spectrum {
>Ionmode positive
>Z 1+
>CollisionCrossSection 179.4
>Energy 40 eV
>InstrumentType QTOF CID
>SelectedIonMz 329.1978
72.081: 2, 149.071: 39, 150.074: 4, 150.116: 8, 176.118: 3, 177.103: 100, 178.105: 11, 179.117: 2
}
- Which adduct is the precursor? [M+H]+
- Formula: C18H24N4O2
- SMILES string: c1(C2CCCN2C(=O)c2ccc(N(CC)CC)nc2)cc(C)no1
- So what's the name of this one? N,N-diethyl-5-[2-(3-methyl-1,2-oxazol-5-yl)pyrrolidine-1-carbonyl]pyridin-2-amine
